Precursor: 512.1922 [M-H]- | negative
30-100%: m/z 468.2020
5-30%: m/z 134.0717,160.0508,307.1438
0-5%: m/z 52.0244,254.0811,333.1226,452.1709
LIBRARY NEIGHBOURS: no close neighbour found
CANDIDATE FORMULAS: C16H39Cl2FN7O2PS (+2.0 ppm), C31H29ClFN3O (+2.3 ppm), C19H37FN5O4PS2 (-2.7 ppm), C16H32F5N7O2S2 (+3.1 ppm), C28H27N5O5 (-3.4 ppm); 166 CHNOPSFCl formulas within 5 ppm
FORMULA: C28H27N5O5
FRAGMENTS: 468.2020 C27H26N5O3-, 452.1709 C26H22N5O3-, 307.1438 C19H19N2O2-, 160.0508 C8H6N3O-, 134.0717 C7H8N3-
CLASS: Benzene and substituted derivatives / Anilides
SMILES: C=Cc1cc(C(=O)Nc2ccc(C(=N)N)cc2)c(-c2ccc(C(=O)NCC3CC3)nc2C(=O)O)cc1OC
NAME: Avoralstat
INSTRUMENT: Orbitrap ID-X
COLLISION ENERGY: NCE 30%
